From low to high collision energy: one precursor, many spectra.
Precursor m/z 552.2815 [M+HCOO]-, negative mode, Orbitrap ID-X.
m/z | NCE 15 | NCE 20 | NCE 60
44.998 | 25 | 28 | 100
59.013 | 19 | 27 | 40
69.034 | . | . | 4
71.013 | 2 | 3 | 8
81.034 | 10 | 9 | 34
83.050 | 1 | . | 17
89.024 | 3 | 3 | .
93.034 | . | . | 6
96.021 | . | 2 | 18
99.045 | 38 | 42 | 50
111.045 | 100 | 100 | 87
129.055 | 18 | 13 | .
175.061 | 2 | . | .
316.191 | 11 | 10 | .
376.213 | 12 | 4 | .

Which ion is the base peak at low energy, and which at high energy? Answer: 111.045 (C6H7O2-) and 44.998 (CHO2-), respectively.
Q: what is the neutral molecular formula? C27H41NO8
Chemotaxonomic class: Lipids and lipid-like molecules > Fatty Acyls
Identify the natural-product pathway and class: Fatty acids; Fatty amides
Top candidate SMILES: C(C=C(C)C=CC1OC(C)(O)CC2(CO2)C1O)C1OC(C)C(NC(=O)C=CC(C)OC(C)=O)CC1C
What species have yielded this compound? Burkholderia thailandensis
